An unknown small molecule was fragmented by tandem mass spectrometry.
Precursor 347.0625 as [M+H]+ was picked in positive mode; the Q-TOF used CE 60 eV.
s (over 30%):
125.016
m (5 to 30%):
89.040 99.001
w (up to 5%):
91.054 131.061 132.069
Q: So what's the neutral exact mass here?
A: 346.0543
Q: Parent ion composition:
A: C17H16ClN2O2S+
Q: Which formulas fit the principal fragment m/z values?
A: 125.016 C7H6Cl+; 99.001 C3H3N2S+; 89.040 C7H5+
Q: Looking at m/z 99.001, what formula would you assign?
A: C3H3N2S+
Q: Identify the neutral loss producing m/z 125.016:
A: C10H10N2O2S
Q: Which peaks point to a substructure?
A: 125.016 = chlorobenzyl
Q: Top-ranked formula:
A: C17H15ClN2O2S
Q: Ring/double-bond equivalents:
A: 11
Q: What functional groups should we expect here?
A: benzene ring; aryl chloride
Q: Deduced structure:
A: Cc1cccc(-c2noc(CS(=O)Cc3ccccc3Cl)n2)c1
